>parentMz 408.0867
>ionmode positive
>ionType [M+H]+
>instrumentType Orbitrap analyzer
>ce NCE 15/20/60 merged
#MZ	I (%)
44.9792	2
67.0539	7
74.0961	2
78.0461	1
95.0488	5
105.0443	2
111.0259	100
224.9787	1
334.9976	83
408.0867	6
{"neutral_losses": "C4H11N (diethylamine) to 334.9976", "formula": "C18H21N3O2S3", "rdbe": "10", "groups": "amide; thioether; thiophene; pyrimidine", "smiles": "CCN(CC)C(=O)CSc1nc2ccsc2c(=O)n1CCc1cccs1"}
